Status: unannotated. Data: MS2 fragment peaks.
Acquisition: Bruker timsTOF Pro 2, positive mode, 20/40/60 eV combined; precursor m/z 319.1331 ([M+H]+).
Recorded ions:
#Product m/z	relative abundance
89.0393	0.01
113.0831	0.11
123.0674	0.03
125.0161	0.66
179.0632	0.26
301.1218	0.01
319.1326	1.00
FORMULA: C16H19ClN4O
SMILES: Cc1nc(NC(=O)C2(c3ccc(Cl)cc3)CCCC2)nn1C
